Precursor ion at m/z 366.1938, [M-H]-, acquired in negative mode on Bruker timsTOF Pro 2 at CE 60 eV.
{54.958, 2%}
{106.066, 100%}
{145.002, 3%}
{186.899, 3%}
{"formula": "C20H25N5O2", "fragments": "106.066 C7H8N-", "smiles": "Cc1ccc(NC(=O)CN(C)C(=O)C2CCN(c3cnccn3)CC2)cc1", "name": "2-{N-methyl-1-[1-(pyrazin-2-yl)piperidin-4-yl]formamido}-N-(4-methylphenyl)acetamide"}
